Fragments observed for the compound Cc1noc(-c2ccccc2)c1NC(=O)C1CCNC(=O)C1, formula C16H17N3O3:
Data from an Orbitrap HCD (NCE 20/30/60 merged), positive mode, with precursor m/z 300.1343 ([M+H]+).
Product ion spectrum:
55.018	29 = C3H3O+
55.054	31 = C4H7+
95.049	20 = C6H7O+
98.060	42 = C5H8NO+
105.033	61
126.055	100 = C6H8NO2+
130.065	25 = C9H8N+
175.087	33 = C10H11N2O+
